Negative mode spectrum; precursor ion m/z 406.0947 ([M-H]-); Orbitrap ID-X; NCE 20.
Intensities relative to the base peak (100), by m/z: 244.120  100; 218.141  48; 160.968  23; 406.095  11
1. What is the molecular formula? C17H19Cl2N7O
2. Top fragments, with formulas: 244.120 C12H14N5O-, 218.141 C11H16N5-, 160.968 C5H3Cl2N2-
3. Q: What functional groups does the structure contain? urea, pyridine, pyrazole, aryl chloride
4. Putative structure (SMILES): Cc1nn(C)c2nc(NNC(=O)Nc3cc(Cl)nc(Cl)c3)cc(C(C)C)c12
